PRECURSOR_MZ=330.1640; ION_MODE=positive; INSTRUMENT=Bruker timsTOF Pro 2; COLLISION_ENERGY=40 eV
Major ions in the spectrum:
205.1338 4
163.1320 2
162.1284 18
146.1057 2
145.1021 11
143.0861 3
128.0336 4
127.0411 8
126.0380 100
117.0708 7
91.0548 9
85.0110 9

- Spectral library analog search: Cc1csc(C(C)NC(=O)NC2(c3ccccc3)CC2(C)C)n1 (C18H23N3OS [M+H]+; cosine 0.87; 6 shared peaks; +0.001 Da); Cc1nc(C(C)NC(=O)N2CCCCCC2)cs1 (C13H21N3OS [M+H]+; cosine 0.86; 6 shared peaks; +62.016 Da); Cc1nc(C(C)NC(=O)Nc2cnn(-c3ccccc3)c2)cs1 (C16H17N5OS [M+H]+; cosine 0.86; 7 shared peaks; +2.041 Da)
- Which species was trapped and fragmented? [M+H]+
- Chemical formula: C18H23N3OS
- Best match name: 3-benzyl-N-[1-(2-methyl-1,3-thiazol-4-yl)ethyl]pyrrolidine-1-carboxamide
- Translate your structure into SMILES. n1c(C(C)NC(=O)N2CCC(Cc3ccccc3)C2)csc1C
